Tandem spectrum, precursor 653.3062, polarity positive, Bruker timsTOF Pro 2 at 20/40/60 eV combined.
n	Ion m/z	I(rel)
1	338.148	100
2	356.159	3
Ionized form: [2M+Na]+
If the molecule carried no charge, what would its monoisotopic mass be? 315.1583
Which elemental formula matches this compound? C17H21N3O3
Which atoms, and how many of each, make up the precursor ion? C34H42N6NaO6+
Label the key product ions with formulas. 338.148 C17H21N3NaO3+
